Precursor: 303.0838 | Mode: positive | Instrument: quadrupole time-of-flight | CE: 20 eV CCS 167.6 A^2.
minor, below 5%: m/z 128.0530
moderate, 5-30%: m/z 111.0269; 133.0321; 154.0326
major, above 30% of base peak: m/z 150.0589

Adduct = [M+H]+
Formula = C12H18N2O3S2
Smiles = O=C(NCCc1cccs1)NC1CCCS(=O)(=O)C1
